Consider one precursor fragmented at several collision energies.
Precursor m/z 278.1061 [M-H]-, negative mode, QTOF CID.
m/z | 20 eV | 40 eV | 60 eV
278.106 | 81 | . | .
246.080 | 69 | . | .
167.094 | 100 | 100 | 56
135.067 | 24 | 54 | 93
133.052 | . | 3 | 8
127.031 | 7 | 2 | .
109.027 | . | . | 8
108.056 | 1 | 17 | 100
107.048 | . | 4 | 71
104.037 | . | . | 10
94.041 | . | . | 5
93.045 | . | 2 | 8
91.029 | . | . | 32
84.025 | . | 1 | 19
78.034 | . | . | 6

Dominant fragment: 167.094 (C7H11N4O-) at low energy, 108.056 (C5H6N3-) at high energy.
{"fragments": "246.080 C11H9FN5O-, 167.094 C7H11N4O-, 135.067 C6H7N4-, 108.056 C5H6N3-, 91.029 C5H3N2-, 84.025 C4H3FN-", "formula": "C12H14FN5O2", "smiles": "COC1CN(C(=O)c2cc(F)c[nH]2)CC1c1c[nH]nn1"}
